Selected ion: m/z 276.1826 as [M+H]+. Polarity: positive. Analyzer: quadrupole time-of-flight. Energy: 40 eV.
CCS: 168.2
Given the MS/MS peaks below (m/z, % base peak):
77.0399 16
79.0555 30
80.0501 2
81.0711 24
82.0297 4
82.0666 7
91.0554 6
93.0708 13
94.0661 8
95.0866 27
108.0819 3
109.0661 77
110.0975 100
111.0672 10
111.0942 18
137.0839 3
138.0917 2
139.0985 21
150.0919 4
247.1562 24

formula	C14H21N5O
smiles	N1(C(=O)C2NCC23CCCC3)CCCn2nncc2C1
